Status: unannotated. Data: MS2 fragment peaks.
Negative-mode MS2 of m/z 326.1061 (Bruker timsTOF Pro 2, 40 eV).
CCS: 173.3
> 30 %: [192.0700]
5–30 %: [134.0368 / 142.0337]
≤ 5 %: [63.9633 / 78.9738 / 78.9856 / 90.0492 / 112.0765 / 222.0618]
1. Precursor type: [M-H]-
2. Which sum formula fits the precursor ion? C15H20NO5S-
3. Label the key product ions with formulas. 192.0700 C7H14NO3S-, 142.0337 C6H8NOS-, 134.0368 C8H6O2-
4. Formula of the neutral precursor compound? C15H21NO5S
5. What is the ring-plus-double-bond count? 6
6. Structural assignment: C1CCC(NS(=O)(=O)Cc2cccc(C(=O)O)c2)C(OC)C1
